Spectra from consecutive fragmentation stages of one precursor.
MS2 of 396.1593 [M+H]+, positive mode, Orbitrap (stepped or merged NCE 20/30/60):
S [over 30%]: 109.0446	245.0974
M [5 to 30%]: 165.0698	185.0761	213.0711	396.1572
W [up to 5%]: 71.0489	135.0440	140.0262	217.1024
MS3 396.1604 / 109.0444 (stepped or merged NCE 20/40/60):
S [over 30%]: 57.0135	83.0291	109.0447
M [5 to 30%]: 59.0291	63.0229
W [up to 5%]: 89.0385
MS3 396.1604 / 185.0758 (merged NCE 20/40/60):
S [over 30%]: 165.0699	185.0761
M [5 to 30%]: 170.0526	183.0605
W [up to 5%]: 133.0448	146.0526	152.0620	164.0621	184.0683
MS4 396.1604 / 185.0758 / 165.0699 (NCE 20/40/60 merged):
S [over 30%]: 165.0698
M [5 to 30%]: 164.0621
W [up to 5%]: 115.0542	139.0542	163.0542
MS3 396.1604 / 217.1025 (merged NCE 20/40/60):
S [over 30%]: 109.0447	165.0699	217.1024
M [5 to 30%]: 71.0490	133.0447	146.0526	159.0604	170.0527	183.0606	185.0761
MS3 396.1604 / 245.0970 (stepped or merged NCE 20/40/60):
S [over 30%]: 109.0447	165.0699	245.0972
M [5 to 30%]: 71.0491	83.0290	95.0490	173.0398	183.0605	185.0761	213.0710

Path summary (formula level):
C23H23FNO4+, minus C16H17NO4 gives C7H6F+
C23H23FNO4+, minus C10H13NO4 gives C13H10F+, minus FH gives C13H9+
C23H23FNO4+, minus C9H9NO3 gives C14H14FO+
C23H23FNO4+, minus C8H9NO2 gives C15H14FO2+
FORMULA	C23H22FNO4
SMILES	COc1cccc(CNCc2ccc(C(=O)O)cc2)c1OCc1ccccc1F
